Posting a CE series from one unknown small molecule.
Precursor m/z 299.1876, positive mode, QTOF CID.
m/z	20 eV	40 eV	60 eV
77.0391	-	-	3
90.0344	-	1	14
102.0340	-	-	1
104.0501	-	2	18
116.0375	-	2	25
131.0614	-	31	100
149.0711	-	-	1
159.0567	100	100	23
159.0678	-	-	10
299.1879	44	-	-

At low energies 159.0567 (C9H7N2O+) dominates the spectrum; 131.0614 (C8H7N2+) does so at high energies.
Q: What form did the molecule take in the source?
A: [M+H]+
Q: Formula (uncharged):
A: C17H22N4O
Q: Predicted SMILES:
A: n1cn(C)c2ccc(C(=O)N3CCN4CCCCC4C3)cc12
Q: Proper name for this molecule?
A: 1-methyl-5-{octahydro-1H-pyrido[1,2-a]pyrazine-2-carbonyl}-1H-1,3-benzodiazole
